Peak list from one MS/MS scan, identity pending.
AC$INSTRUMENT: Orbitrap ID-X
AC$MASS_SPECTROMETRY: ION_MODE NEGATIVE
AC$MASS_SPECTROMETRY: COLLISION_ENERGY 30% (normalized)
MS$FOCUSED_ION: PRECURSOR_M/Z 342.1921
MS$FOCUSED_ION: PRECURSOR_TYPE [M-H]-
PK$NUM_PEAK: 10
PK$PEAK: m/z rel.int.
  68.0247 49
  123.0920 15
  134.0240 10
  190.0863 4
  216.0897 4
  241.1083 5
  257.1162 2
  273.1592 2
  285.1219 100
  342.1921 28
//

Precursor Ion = C18H24N5O2-
Fragments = 285.1219 C14H15N5O2-, 241.1083 C13H13N4O-, 134.0240 C7H4NO2-, 123.0920 C7H11N2-, 68.0247 C2H2N3-
Formula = C18H25N5O2
Rdbe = 9
Groups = urea; benzene ring; piperidine
Smiles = CCCCOc1ccc(NC(=O)N2CCC(n3ccnn3)CC2)cc1
